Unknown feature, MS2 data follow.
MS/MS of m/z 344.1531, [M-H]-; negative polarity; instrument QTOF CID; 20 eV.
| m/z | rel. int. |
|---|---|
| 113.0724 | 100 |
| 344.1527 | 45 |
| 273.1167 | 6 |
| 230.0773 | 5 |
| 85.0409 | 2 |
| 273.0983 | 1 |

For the [M-H]- case the neutral comes to 344.1531 + 1.0073 = 345.1604 Da.
formula_candidates=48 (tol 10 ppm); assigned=C17H20FN5O2; error=+0.8 ppm; rdbe=10
Consistent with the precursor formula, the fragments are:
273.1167 C14H14FN4O-, loss of C3H5NO
113.0724 C5H9N2O-, loss of C12H10FN3O
Bond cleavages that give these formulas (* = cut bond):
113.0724 *N1CCNC(=O)CC1
Top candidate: N-[(3-fluorophenyl)(1-methyl-1H-imidazol-2-yl)methyl]-5-oxo-1,4-diazepane-1-carboxamide, C17H20FN5O2, SMILES Cn1ccnc1C(NC(=O)N1CCNC(=O)CC1)c1cccc(F)c1
